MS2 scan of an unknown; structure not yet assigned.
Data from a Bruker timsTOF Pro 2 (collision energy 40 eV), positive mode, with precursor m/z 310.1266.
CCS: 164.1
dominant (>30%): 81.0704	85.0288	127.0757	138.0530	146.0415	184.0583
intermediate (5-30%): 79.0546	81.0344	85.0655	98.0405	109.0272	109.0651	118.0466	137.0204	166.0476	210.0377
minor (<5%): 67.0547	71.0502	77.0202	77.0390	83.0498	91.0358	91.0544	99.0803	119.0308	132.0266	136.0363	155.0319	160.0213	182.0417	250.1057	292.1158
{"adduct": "[M+H]+", "formula": "C13H18F3NO4", "smiles": "O=C(CCC1CCCO1)N1CCC(C(=O)O)(C(F)(F)F)C1"}
